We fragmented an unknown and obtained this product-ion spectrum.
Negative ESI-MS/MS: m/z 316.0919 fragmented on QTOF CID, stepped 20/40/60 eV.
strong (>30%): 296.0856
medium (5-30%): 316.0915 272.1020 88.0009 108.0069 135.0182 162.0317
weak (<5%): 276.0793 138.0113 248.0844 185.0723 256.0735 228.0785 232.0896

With [M-H]- as the ion type, we get M = 316.0919 + 1.0073 = 317.0992.
A 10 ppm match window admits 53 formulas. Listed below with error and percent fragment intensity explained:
C14H18F2NO3P -0.2 ppm, 86%
C13H14F3N3O3 +1.4 ppm, 87%
C11H16F5N3S +2.1 ppm, 80%
C9H13F2N9S +2.9 ppm, 75%
C13H14F3N3O3 is favoured by the fragmentation data (+1.4 ppm; RDBE 7).
Annotated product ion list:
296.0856 C13H12F2N3O3-, loss of hydrogen fluoride (FH)
276.0793 C13H11FN3O3-, loss of F2H2
272.1020 C12H13F3N3O-, loss of carbon dioxide (CO2)
135.0182 C4H2F3N2-, loss of C9H11NO3
Fragment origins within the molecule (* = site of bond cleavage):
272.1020 *C12CCCC1N(C(=O)c1[nH]ncc1C(F)(F)F)CC2
135.0182 *c1[nH]ncc1C(F)(F)F
Spectrum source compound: O=C(c1[nH]ncc1C(F)(F)F)N1CCC2(C(=O)O)CCCC12, C13H14F3N3O3.
